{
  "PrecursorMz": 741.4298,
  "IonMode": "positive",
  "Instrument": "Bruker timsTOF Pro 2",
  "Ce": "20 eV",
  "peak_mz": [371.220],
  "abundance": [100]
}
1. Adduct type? [2M+H]+
2. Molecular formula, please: C19H26N6O2
